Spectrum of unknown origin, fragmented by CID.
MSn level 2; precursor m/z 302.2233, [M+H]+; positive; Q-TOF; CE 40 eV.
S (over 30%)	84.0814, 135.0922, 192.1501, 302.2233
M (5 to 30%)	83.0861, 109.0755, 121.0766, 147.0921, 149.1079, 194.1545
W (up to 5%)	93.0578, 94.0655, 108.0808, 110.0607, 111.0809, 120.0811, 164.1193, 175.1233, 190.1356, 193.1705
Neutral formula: C18H27N3O
Translate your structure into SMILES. Cc1cc(N2CCCN(C(=O)CC3CCCC3)CC2)ccn1
Name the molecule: 2-cyclopentyl-1-[4-(2-methylpyridin-4-yl)-1,4-diazepan-1-yl]ethan-1-one
